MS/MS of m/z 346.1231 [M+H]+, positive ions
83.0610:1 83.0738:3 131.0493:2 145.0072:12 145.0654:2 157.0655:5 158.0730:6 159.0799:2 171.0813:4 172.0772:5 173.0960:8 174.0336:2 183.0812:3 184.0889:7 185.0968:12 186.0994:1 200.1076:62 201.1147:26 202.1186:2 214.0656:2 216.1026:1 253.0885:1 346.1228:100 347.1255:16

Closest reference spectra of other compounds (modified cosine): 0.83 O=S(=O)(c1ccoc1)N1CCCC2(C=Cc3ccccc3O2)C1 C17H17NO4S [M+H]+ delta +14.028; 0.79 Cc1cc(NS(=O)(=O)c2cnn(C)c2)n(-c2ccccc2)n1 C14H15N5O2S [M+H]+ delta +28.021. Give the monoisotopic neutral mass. 345.1147. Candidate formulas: C12H22F3N3OS2 (+0.5 ppm), C11H18F3N3O6 (+3.1 ppm), C17H19N3O3S (+3.2 ppm), C20H15F4N (+5.1 ppm), C13H25ClFNO4S (-5.4 ppm); 70 CHNOPSFCl formulas within 10 ppm. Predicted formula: C17H19N3O3S. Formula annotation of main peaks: 200.1076 C13H14NO+, 185.0968 C13H13O+, 145.0072 C4H5N2O2S+. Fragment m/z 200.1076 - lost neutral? C4H6N2O2S. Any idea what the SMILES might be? Cn1cc(S(=O)(=O)N2CCCC3(C=Cc4ccccc4O3)C2)cn1. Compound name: 1'-[(1-methyl-1H-pyrazol-4-yl)sulfonyl]spiro[chromene-2,3'-piperidine]. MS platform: Bruker timsTOF Pro 2. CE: 20 eV. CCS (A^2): 170.6.
